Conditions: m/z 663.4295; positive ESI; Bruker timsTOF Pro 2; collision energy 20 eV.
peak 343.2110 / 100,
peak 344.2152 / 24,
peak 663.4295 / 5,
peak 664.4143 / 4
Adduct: [2M+Na]+
Formula: C17H28N4O2
